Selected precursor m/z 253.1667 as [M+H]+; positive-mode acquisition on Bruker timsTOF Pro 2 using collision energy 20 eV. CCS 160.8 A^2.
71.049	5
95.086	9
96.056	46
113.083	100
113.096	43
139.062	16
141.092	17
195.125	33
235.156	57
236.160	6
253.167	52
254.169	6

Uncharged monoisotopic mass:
252.1586
Possible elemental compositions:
C9H21FN4O3 (-1.4 ppm), C12H20N4O2 (+3.2 ppm), C10H25N2O3P (-3.4 ppm); 6 CHNOPSFCl formulas within 10 ppm
Top-ranked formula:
C12H20N4O2
Q: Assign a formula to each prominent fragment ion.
235.156 C12H19N4O+, 195.125 C9H15N4O+, 113.096 C7H13O+, 113.083 C4H9N4+, 96.056 C4H6N3+
Write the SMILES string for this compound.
CCC1OCCCC1C(=O)NCc1ncn(C)n1
